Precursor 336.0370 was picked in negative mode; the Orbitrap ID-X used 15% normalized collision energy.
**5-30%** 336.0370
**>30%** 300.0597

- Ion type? [M+Cl]-
- Write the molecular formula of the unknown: C10H15N5O2S2
- Label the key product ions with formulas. 300.0597 C10H14N5O2S2-
- 2D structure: NC(=O)C1CCN(C(=O)CSc2nnc(N)s2)CC1
